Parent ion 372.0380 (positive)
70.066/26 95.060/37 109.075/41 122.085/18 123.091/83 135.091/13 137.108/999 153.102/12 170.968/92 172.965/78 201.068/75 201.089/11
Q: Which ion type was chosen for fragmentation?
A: [M+H]+
Q: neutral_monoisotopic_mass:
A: 371.0303
Q: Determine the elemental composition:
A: C14H18BrN3O2S
Q: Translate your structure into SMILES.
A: CCc1nn(C)c(CC)c1S(=O)(=O)Nc1ccc(Br)cc1
Q: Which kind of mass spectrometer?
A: Bruker timsTOF Pro 2
Q: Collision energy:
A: 40 eV
Q: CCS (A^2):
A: 176.2
